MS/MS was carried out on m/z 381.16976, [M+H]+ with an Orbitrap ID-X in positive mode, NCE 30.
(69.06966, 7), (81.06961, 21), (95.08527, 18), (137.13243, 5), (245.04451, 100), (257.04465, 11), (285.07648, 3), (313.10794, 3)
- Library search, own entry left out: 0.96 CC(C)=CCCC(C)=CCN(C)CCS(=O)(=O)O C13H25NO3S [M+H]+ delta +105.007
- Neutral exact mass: 380.1624
- Identify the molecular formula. C23H24O5
- Fragmentation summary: 257.04465 C14H9O5+, 245.04451 C13H9O5+, 81.06961 C6H9+
- How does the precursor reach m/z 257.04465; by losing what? C9H16
- Peaks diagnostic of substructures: 69.06966 = prenyl cation
- Best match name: 7-[(2E)-3,7-dimethylocta-2,6-dienoxy]-1,3-dihydroxyxanthen-9-one
- Proposed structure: c1c(OCC=C(C)CCC=C(C)C)ccc2oc3cc(O)cc(O)c3c(=O)c12
